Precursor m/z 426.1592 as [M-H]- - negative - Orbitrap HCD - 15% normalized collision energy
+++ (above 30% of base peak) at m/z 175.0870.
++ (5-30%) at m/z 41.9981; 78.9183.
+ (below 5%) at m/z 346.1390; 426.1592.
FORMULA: C23H26ClN3O3
GROUPS: lactam; urea; benzene ring; piperazine; aryl chloride
SMILES: c1ccccc1C1C(=O)NCCN1C(=O)NCC1(c2cccc(Cl)c2)CCOCC1
